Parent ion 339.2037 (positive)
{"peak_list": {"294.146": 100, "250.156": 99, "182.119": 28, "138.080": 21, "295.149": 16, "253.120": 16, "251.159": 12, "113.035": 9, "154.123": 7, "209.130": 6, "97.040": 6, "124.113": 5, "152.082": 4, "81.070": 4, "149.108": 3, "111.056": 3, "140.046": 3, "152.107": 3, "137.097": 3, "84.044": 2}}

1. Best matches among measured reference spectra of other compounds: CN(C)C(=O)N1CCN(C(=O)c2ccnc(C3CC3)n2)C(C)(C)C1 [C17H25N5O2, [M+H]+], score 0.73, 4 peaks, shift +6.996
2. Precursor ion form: [M+H]+
3. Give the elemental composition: C16H26N4O4
4. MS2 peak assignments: 294.146 C14H20N3O4+, 253.120 C12H17N2O4+, 250.156 C13H20N3O2+, 209.130 C11H17N2O2+, 182.119 C10H16NO2+, 154.123 C9H16NO+, 138.080 C7H10N2O+, 113.035 C4H5N2O2+
5. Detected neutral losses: C2H7N (dimethylamine or ethylamine) to 294.146
6. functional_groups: amide, tertiary amine, morpholine
7. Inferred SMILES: Cc1nn(CC(=O)N2CC3(CCCC3)OCC2CN(C)C)c(=O)o1
8. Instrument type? Bruker timsTOF Pro 2
9. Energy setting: 40 eV
10. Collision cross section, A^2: 176.3
